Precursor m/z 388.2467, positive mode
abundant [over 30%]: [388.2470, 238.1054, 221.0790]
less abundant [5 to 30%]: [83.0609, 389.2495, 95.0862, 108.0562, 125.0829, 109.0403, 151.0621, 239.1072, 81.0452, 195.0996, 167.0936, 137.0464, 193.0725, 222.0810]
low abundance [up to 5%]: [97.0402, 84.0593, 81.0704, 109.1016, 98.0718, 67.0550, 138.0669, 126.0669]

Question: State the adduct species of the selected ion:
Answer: [M+H]+
Question: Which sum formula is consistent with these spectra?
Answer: C19H29N7O2
Question: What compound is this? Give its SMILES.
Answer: C1CCCCC12CCC(NC(=O)Nc1nnn(Cc3noc(C)n3)c1C)CC2
Question: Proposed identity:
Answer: 3-{5-methyl-1-[(5-methyl-1,2,4-oxadiazol-3-yl)methyl]-1H-1,2,3-triazol-4-yl}-1-{spiro[5.5]undecan-3-yl}urea
Question: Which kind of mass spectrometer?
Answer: Bruker timsTOF Pro 2
Question: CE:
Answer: stepped 20/40/60 eV
Question: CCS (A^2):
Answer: 209.1
